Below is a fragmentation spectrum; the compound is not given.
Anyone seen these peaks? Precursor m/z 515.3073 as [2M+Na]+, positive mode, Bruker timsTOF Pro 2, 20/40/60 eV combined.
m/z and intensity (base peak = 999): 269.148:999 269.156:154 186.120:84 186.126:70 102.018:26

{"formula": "C12H18N6", "smiles": "CC1CCCC(Nc2ccc3nnnn3n2)C1C"}
